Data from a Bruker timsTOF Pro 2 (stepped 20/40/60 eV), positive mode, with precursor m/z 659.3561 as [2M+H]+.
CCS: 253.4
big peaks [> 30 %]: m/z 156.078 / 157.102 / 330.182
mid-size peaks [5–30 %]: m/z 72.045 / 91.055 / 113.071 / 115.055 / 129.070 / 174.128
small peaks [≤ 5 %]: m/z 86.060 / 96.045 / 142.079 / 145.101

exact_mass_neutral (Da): 329.1739
State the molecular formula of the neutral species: C18H23N3O3
Elemental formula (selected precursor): C36H47N6O6+
Rings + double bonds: 9
SMILES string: Cc1noc(C)c1NC(=O)NC(c1ccccc1)C1(CO)CCC1
